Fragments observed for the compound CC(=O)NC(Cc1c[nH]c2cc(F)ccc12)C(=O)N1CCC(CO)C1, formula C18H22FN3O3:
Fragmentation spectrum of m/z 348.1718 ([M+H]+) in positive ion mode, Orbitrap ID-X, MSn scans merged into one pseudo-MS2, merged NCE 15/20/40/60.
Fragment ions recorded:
high: 102.0913 [C5H12NO+]
mid: 177.0823 [C10H10FN2+]	56.0494 [C3H6N+]	84.0807 [C5H10N+]	150.0713 [C9H9FN+]	219.0930 [C12H12FN2O+]	247.0879 [C13H12FN2O2+]	55.0542 [C4H7+]	188.0507 [C11H7FNO+]	205.0773 [C11H10FN2O+]	187.0666 [C11H8FN2+]
low: 42.0338 [C2H4N+]	160.0557 [C10H7FN+]	67.0541 [C5H7+]	148.0557 [C9H7FN+]	133.0447 [C9H6F+]
